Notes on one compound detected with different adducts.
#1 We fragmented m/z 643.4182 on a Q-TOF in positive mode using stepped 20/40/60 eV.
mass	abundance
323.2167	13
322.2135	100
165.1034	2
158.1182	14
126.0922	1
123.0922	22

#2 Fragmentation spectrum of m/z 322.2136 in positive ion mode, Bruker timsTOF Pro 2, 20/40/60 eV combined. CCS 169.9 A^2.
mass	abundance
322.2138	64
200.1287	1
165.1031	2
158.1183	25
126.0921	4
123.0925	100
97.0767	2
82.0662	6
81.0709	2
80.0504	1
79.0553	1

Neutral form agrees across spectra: 321.2055 from 643.4182 as [2M+H]+, 321.2063 from 322.2136 as [M+H]+.
formula: C17H27N3O3
fragments: from the [2M+H]+ precursor, 322.2135 C17H28N3O3+; 158.1182 C8H16NO2+; 123.0922 C7H11N2+
smiles: COC(=O)CC1CCN(C(=O)CC(C)c2c(C)n[nH]c2C)CC1
